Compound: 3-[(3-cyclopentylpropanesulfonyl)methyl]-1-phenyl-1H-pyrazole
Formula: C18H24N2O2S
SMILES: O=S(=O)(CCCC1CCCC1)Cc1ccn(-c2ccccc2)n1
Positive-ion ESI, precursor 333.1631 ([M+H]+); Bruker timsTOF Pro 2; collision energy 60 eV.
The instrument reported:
mz: [157.076, 130.065, 117.058, 77.039, 116.050, 103.055, 156.068, 128.052, 104.051, 89.039, 155.061, 90.047, 142.053, 140.050]
intensity: [100, 87, 68, 44, 43, 22, 15, 13, 12, 8, 7, 7, 3, 3]
